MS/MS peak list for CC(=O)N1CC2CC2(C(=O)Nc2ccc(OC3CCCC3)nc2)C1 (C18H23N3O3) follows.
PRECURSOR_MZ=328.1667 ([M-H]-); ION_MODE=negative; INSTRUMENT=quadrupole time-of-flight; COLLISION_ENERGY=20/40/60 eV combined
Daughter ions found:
Abundant, above 30% of base peak: [259.0965 [C13H13N3O3-], 328.1673 [C18H22N3O3-]]
Less abundant, 5-30%: [108.0329 [C5H4N2O-], 135.0202 [C6H3N2O2-], 216.0787 [C11H10N3O2-], 258.0888 [C13H12N3O3-]]
Low abundance, below 5%: [173.0717 [C10H9N2O-], 215.0824 [C12H11N2O2-]]
CCS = 194.2
